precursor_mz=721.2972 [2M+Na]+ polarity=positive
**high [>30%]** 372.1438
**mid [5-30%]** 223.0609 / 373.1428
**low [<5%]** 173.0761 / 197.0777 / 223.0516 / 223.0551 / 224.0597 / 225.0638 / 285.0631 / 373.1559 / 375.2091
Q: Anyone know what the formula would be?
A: C19H19N5O2
Q: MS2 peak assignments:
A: 372.1438 C19H19N5NaO2+; 223.0609 C12H7N4O+
Q: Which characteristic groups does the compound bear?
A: alcohol, urea, benzene ring, pyridine, pyrazole
Q: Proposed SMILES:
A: O=C(Nc1ccnn1Cc1ccccn1)NC1c2ccccc2CC1O
Q: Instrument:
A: Bruker timsTOF Pro 2
Q: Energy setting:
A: stepped 20/40/60 eV
Q: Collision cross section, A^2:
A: 261.3
